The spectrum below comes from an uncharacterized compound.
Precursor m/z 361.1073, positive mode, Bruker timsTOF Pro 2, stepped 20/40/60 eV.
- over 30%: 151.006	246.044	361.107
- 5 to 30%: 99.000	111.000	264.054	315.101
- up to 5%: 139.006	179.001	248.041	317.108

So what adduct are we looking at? [M+H]+. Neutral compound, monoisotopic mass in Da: 360.0989. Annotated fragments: 315.101 C16H16ClN4O+, 246.044 C12H9ClN3O+, 111.000 C6H4Cl+. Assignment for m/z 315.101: C16H16ClN4O+. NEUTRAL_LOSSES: CH2O2 (formic acid (or H2O + CO)) to 315.101. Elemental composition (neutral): C17H17ClN4O3. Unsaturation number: 11. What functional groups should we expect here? carboxylic acid, amide, benzene ring, pyrrolidine, aryl chloride. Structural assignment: n1c(C(=O)N2CCCC2C(=O)O)nc(C2CC2)n1-c1ccccc1Cl.
